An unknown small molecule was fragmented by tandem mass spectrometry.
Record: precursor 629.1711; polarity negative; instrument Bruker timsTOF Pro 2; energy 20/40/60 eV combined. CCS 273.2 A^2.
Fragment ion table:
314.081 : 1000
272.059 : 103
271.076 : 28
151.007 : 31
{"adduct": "[2M-H]-", "neutral_mass": "315.0887", "precursor_ion": "C30H27Cl2N10O2-", "fragments": "314.081 C15H13ClN5O-; 272.059 C14H11ClN3O-; 151.007 C7H4ClN2-", "formula": "C15H14ClN5O", "rdbe": "11", "groups": "aniline nitrogen; nitrile; benzene ring; pyrrolidine; pyrimidine; aryl chloride", "smiles": "N#Cc1ccc(Cl)cc1N1CCC(c2cc(O)nc(N)n2)C1"}
